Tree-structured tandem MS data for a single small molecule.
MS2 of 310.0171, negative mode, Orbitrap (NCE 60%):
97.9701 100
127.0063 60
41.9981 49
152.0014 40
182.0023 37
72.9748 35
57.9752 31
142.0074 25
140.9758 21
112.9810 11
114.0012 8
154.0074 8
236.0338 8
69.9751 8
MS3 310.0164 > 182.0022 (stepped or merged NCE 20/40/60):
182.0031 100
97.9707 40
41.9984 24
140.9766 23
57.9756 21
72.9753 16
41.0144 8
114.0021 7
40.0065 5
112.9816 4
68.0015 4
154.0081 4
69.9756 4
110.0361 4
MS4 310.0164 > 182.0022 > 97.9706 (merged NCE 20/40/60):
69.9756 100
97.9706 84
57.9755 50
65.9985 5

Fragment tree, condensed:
C11H9ClN5O2S- -(C5H5ClN2)-> C6H4N3O2S-
1. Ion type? [M-H]-
2. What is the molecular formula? C11H10ClN5O2S
3. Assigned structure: Cc1n[nH]c(SCC(=O)Nc2ccc(Cl)cn2)nc1=O
